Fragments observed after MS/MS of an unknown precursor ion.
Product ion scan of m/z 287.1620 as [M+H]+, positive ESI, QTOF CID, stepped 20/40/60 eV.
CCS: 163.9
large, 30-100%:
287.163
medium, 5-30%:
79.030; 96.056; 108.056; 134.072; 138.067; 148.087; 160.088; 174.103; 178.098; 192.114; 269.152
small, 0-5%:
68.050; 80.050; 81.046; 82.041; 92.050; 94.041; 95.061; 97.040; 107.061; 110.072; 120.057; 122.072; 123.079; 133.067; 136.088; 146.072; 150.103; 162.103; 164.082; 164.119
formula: C14H18N6O
smiles: n1[nH]c(C2CCC(CNc3ncccn3)O2)nc1C1CC1
